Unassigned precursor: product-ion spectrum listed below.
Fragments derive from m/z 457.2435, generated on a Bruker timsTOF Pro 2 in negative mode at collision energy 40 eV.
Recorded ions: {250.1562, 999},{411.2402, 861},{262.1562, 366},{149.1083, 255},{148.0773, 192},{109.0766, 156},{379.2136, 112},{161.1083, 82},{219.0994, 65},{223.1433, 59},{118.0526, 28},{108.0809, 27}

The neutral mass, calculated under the [M+HCOO]- assumption, is 457.2435 - 44.9982 = 412.2453 Da.
Taking C23H32N4O3 from the 64 candidates at 10 ppm (-5.2 ppm error, RDBE 10).
Assigned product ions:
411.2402 C23H31N4O3-, loss of formic acid from the adduct (CH2O2)
379.2136 C22H27N4O2-, loss of C2H6O3
262.1562 C14H20N3O2-, loss of C10H13NO3
250.1562 C13H20N3O2-, loss of C11H13NO3
149.1083 C9H13N2-, loss of C15H20N2O5
148.0773 C9H10NO-, loss of C15H23N3O4
109.0766 C6H9N2-, loss of C18H24N2O5
Substructure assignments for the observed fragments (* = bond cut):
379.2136 *CCN1C(=O)CC(CNC(=O)c2cc(C)cc(C)c2)C1c1cnn(C(C)C)c1
262.1562 *CC1CC(=O)N(CCOC)C1c1cnn(C(C)C)c1
250.1562 *C1CC(=O)N(CCOC)C1c1cnn(C(C)C)c1
148.0773 *NC(=O)c1cc(C)cc(C)c1
In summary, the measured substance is COCCN1C(=O)CC(CNC(=O)c2cc(C)cc(C)c2)C1c1cnn(C(C)C)c1, of composition C23H32N4O3.
No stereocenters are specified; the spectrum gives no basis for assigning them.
